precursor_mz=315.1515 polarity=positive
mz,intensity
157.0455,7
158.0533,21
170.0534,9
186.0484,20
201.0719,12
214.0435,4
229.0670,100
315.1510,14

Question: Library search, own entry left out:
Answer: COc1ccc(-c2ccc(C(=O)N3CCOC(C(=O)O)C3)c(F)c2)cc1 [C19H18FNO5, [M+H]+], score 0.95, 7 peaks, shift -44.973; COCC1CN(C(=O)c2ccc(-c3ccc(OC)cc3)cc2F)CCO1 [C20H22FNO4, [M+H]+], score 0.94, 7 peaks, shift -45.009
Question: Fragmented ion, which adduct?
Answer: [M+H]+
Question: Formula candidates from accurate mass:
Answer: C13H22F4N2S (+0.8 ppm), C11H19FN8S (+1.5 ppm), C12H21F3N2O4 (-3.6 ppm), C18H19FN2O2 (+3.7 ppm), C10H23FN4O4S (+5.8 ppm); 40 CHNOPSFCl formulas within 10 ppm
Question: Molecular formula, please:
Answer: C18H19FN2O2
Question: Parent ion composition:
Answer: C18H20FN2O2+
Question: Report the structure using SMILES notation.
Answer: COc1ccc(-c2ccc(C(=O)N3CCC(N)C3)c(F)c2)cc1
Question: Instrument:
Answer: Bruker timsTOF Pro 2
Question: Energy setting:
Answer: stepped 20/40/60 eV
